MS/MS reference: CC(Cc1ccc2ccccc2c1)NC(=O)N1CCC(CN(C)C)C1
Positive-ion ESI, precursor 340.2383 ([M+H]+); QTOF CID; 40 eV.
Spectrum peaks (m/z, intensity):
- BIG PEAKS [over 30%]: 84.081 [C5H10N+], 129.139 [C7H17N2+], 141.071 [C11H9+], 155.119 [C8H15N2O+]
- MID-SIZE PEAKS [5 to 30%]: 112.076 [C6H10NO+], 169.102 [C13H13+]
- SMALL PEAKS [up to 5%]: 69.070 [C5H9+], 83.049 [C5H7O+], 98.097 [C6H12N+], 112.113 [C7H14N+], 128.062 [C10H8+], 230.094
